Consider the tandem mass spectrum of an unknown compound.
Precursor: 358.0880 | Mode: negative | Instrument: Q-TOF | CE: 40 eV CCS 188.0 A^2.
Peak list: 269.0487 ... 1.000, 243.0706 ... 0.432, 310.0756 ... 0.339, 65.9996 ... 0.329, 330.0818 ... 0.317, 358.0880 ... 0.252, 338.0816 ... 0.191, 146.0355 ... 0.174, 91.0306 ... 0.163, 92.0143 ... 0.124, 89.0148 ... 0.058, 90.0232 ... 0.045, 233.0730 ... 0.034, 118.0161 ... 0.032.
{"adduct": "[M-H]-", "precursor_ion": "C17H14ClFN5O-", "formula": "C17H15ClFN5O", "groups": "amide; benzene ring; pyridine; piperidine; aryl chloride", "name": "4-(3-chlorophenyl)-4-fluoro-1-{1H-[1,2,3]triazolo[4,5-b]pyridine-5-carbonyl}piperidine", "smiles": "O=C(c1ccc2[nH]nnc2n1)N1CCC(F)(c2cccc(Cl)c2)CC1"}
